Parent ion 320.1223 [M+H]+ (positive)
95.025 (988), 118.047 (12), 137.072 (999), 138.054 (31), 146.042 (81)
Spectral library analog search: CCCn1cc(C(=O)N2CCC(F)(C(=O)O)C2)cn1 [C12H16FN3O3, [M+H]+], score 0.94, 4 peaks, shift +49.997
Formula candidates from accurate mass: C13H16F3N3O3 (+2.0 ppm), C12H21ClF3NO3 (-3.7 ppm), C9H23FN3O4PS (+6.1 ppm), C10H17N5O7 (+7.0 ppm), C15H23ClFNOS (-7.1 ppm); 48 CHNOPSFCl formulas within 10 ppm
Identify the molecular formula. C13H16F3N3O3
Can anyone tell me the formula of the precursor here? C13H17F3N3O3+
Groups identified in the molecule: carboxylic acid, amide, pyrrolidine, pyrazole, trifluoromethyl
SMILES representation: CCCn1cc(C(=O)N2CCC(C(=O)O)(C(F)(F)F)C2)cn1
Which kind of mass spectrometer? Bruker timsTOF Pro 2
CE: 40 eV
Collision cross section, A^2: 168.9
